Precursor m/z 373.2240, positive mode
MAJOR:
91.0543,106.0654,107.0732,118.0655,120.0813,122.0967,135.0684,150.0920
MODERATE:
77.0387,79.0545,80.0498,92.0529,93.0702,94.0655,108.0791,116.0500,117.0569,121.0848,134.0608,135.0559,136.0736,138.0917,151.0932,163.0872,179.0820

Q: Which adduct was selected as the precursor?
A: [M+H]+
Q: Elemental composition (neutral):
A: C20H28N4O3
Q: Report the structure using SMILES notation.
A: CCn1nc2c(c1C(=O)NCc1c(C)cc(C)nc1OC)CC(C)OC2C
Q: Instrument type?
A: Bruker timsTOF Pro 2
Q: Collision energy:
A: 60 eV
Q: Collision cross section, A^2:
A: 198.3
